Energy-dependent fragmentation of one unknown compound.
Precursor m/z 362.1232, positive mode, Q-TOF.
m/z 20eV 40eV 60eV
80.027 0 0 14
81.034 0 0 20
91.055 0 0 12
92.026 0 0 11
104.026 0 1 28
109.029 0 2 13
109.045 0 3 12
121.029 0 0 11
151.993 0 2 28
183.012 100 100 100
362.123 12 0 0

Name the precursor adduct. [M+H]+. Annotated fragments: 183.012 C8H7O3S+; 109.045 C7H6F+; 104.026 C7H4O+. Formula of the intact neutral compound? C19H20FNO3S. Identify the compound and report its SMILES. CS(=O)(=O)c1ccccc1C(=O)NC1CCC(c2cccc(F)c2)C1.
